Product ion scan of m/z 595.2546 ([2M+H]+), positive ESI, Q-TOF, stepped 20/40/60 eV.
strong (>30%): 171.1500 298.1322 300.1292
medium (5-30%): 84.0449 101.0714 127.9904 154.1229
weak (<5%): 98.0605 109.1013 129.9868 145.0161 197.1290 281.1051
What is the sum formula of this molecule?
C14H20ClN3O2
Which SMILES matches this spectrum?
CC(C)(C)C1NC(=O)CCC1NC(=O)c1cc(Cl)c[nH]1
Proposed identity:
N-[(2S,3R)-2-tert-butyl-6-oxopiperidin-3-yl]-4-chloro-1H-pyrrole-2-carboxamide
